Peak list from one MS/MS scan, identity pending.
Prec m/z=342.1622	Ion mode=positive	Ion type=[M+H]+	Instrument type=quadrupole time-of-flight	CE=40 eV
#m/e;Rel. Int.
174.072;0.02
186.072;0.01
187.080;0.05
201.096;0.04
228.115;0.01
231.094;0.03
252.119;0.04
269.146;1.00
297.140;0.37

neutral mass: 341.1540
fragments: 297.140 C18H18FN2O+; 269.146 C17H18FN2+; 187.080 C12H10FN+
formula: C19H20FN3O2
smiles: C1CCCC1(NC(=O)c1cc(C2CC2)nc2ccc(F)cc12)C(N)=O
